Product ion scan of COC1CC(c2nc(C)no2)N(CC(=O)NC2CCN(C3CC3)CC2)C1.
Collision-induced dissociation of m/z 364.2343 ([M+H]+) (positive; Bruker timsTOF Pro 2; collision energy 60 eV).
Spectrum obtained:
80.050	56
96.082	21
108.045	38
112.076	12
122.097	78
124.113	100
140.071	30
167.119	74
Collision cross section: 187.2
